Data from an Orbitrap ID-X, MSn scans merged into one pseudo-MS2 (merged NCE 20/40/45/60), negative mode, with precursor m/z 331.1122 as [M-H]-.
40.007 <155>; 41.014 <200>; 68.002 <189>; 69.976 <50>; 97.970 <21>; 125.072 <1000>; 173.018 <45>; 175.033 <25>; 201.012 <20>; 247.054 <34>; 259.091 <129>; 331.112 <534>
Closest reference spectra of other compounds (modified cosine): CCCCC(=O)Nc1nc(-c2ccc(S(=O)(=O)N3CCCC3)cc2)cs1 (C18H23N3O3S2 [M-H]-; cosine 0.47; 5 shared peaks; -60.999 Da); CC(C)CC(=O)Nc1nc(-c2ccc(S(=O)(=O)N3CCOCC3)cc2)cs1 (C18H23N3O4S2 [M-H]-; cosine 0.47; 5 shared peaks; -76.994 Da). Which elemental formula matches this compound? C17H20N2O3S. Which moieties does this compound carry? ester, amide, benzene ring, thiazole. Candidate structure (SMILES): CCCCC(=O)Nc1nc(-c2ccccc2)c(C(=O)OCC)s1.
